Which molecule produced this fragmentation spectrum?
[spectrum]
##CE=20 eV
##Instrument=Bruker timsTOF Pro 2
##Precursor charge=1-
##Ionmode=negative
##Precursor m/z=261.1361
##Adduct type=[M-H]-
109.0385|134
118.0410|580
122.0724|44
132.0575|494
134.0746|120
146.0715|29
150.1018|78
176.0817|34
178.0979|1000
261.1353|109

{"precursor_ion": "C13H17N4O2-", "formula": "C13H18N4O2", "groups": "aniline nitrogen; urea; pyridine; morpholine", "smiles": "O=C(Nc1cccnc1N1CCOCC1)NC1CC1", "name": "3-cyclopropyl-1-[2-(morpholin-4-yl)pyridin-3-yl]urea"}
